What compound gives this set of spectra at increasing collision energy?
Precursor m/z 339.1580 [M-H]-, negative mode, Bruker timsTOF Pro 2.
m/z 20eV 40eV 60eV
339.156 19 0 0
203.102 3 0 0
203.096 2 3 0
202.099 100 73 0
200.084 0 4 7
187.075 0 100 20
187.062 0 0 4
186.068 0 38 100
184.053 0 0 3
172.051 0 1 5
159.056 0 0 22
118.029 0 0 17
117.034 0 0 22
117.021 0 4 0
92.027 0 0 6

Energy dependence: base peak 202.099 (C11H12N3O-) at low CE -> 186.068 (C10H8N3O-) at high CE.
Formula: C17H20N6O2
Smiles: COc1cccc(-c2cc(NC(=O)NCc3ccnn3C)n(C)n2)c1
